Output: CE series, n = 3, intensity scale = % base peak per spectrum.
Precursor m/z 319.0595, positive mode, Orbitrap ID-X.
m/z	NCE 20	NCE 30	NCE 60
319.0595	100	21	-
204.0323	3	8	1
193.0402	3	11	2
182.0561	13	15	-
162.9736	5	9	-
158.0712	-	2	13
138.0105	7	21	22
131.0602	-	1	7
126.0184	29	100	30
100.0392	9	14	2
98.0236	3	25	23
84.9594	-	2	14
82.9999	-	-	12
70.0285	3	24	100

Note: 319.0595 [C14H12ClN4O3+] is the top peak at low CE, replaced by 70.0285 [C3H4NO+] once the energy is high.
Which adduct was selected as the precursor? [M+H]+. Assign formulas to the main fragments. 158.0712 C9H8N3+, 126.0184 C5H4NO3+, 100.0392 C4H6NO2+, 98.0236 C4H4NO2+, 70.0285 C3H4NO+. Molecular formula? C14H11ClN4O3. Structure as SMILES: Clc1ccccc1-n1cc(NC(=O)c2cc(OC)no2)cn1.
